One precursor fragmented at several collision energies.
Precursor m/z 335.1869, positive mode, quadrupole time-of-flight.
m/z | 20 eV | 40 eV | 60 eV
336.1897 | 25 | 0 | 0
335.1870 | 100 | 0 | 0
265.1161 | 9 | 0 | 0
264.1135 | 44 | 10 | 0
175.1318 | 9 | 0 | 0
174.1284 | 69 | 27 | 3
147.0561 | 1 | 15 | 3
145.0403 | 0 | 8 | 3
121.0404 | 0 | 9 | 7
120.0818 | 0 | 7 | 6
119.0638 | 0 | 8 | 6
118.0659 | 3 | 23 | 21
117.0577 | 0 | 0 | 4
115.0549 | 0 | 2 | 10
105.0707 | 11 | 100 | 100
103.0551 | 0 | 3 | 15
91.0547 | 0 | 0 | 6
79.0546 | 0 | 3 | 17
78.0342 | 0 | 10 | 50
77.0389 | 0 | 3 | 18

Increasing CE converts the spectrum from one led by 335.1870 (C20H23N4O+) to one led by 105.0707 (C8H9+).
State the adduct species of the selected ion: [M+H]+. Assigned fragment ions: 264.1135 C16H14N3O+, 174.1284 C12H16N+, 147.0561 C8H7N2O+, 118.0659 C8H8N+, 115.0549 C9H7+, 105.0707 C8H9+, 103.0551 C8H7+, 79.0546 C6H7+. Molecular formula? C20H22N4O. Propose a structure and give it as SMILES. O=c1cc(NCc2ccccc2CN2CCCC2)nc2ccccn12.
